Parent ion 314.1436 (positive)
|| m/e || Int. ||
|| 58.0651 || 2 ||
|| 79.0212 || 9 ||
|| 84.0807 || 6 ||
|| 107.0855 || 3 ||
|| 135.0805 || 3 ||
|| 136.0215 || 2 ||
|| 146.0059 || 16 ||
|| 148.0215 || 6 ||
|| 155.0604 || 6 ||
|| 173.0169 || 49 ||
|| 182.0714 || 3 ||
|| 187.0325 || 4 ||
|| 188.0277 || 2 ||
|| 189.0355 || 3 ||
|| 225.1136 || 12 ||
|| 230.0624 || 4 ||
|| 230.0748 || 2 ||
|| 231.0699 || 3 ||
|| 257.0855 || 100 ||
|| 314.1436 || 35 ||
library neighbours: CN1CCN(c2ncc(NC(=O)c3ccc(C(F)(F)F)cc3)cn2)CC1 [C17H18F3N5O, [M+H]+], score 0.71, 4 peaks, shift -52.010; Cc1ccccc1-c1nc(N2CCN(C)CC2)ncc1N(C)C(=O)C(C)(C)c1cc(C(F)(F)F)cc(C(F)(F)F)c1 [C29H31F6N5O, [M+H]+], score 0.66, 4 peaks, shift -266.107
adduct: [M+H]+
neutral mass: 313.1361
candidate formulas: C16H19N5S (+0.7 ppm), C11H22F2N3O3P (-1.2 ppm), C14H21FN3O2P (+2.5 ppm), C13H26ClFNO2P (-3.3 ppm); 15 CHNOPSFCl formulas within 5 ppm
formula: C16H19N5S
class: Organoheterocyclic compounds > Diazinanes > Piperazines
smiles: Cc1nc(N2CCN(C)CC2)nc2c1Nc1ccccc1S2
instrument: Orbitrap ID-X, MSn scans merged into one pseudo-MS2
collision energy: merged NCE 20/30/40/60
